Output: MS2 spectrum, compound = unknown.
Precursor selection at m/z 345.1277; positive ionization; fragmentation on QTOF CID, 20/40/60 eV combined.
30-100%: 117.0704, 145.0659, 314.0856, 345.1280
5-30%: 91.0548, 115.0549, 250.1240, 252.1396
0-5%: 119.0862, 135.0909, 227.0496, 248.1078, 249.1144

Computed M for [M+H]+: 345.1277 - 1.0073 = 344.1204
Filtering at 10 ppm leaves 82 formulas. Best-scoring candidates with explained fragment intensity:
C18H18ClFN4 +0.1 ppm, 100%
C15H21FN2O4S -0.5 ppm, 100%
C8H16ClF3N10 +1.2 ppm, 100%
C18H20N2O3S +2.8 ppm, 100%
C16H17FN6S -4.4 ppm, 100%
Both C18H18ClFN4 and C18H20N2O3S rationalize the MS/MS pattern to the same extent, and the correct formula is C18H20N2O3S (+2.8 ppm, RDBE 10).
Can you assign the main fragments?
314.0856 C17H16NO3S+, loss of methylamine (CH5N)
252.1396 C17H18NO+, loss of CH3NO2S
250.1240 C17H16NO+, loss of CH5NO2S
145.0659 C10H9O+, loss of C8H12N2O2S
117.0704 C9H9+, loss of C9H12N2O3S
115.0549 C9H7+, loss of C9H14N2O3S
91.0548 C7H7+, loss of C11H14N2O3S; benzyl/tropylium
These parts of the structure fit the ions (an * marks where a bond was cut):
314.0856 *S(=O)(=O)c1ccc(NC(=O)c2ccc3c(c2)CCC3)cc1C
252.1396 *c1ccc(NC(=O)c2ccc3c(c2)CCC3)cc1C
250.1240 *c1ccc(NC(=O)c2ccc3c(c2)CCC3)cc1C
145.0659 *C(=O)c1ccc2c(c1)CCC2
Thus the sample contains N-[3-methyl-4-(methylsulfamoyl)phenyl]-2,3-dihydro-1H-indene-5-carboxamide (C18H20N2O3S), drawn as CNS(=O)(=O)c1ccc(NC(=O)c2ccc3c(c2)CCC3)cc1C.
